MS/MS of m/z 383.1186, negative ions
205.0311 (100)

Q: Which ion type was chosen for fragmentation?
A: [M-H]-
Q: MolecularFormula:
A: C19H20N4O3S
Q: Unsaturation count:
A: 12
Q: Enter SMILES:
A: COc1ccc(CNC(=O)CSc2n[nH]c(=O)n2Cc2ccccc2)cc1
Q: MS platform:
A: Bruker timsTOF Pro 2
Q: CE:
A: 40 eV
Q: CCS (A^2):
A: 195.1
